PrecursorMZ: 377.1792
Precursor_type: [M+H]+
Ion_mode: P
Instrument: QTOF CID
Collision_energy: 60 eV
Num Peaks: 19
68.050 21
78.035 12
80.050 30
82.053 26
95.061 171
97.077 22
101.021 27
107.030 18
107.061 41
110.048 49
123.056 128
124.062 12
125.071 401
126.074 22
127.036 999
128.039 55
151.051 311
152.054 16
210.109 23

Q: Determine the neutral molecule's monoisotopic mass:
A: 376.1711
Q: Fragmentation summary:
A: 151.051 C7H7N2O2+; 127.036 C7H5F2+; 125.071 C6H9N2O+
Q: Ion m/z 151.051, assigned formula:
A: C7H7N2O2+
Q: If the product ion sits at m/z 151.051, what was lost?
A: C12H16F2N2
Q: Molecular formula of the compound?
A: C19H22F2N4O2
Q: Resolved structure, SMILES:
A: c1(=O)c(NC(=O)NC2CCCN(Cc3c(F)cccc3F)C2)cccn1C
Q: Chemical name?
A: 1-{1-[(2,6-difluorophenyl)methyl]piperidin-3-yl}-3-(1-methyl-2-oxo-1,2-dihydropyridin-3-yl)urea
